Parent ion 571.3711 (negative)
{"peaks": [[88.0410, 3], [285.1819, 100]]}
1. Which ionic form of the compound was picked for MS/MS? [2M-H]-
2. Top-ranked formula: C14H26N2O4
3. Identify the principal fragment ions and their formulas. 285.1819 C14H25N2O4-; 88.0410 C3H6NO2-
4. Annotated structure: CC1CN(C(C(=O)NC(C)C(=O)O)C(C)C)CC(C)O1
5. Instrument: Bruker timsTOF Pro 2
6. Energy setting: 40 eV
7. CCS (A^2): 244.3
